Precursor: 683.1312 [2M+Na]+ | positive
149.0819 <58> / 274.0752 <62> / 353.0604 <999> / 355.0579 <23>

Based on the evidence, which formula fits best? C13H18N2O4S2. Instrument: Bruker timsTOF Pro 2. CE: 20/40/60 eV combined. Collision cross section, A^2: 238.8.
